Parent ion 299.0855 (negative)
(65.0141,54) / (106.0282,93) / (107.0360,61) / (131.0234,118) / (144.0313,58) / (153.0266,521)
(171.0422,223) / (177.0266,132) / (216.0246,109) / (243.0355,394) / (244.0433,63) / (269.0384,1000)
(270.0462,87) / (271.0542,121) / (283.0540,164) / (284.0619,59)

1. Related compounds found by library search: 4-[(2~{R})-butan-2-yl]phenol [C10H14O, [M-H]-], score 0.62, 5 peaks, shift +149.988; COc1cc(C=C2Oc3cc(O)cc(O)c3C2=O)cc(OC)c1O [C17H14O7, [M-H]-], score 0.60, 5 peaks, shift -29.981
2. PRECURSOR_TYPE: [M-H]-
3. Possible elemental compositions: C15H18ClFO3 (-0.2 ppm), C14H10F2N6 (-2.4 ppm), C17H17O3P (+4.2 ppm), C8H15ClF2N6O2 (+4.9 ppm); 25 CHNOPSFCl formulas within 5 ppm
4. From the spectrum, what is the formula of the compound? C14H10F2N6
5. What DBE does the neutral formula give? 12
6. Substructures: aniline nitrogen, nitrile, benzene ring, imidazole, pyrimidine, aryl fluoride
7. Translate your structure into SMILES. CCn1cnc2c(Nc3cc(F)cc(F)c3)nc(C#N)nc21
8. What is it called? Cruzain-IN-1
9. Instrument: Orbitrap ID-X
10. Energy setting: NCE 60%
